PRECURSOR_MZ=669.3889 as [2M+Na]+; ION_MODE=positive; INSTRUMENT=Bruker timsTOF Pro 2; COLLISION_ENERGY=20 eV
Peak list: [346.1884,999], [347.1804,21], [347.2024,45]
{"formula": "C20H25N3O"}
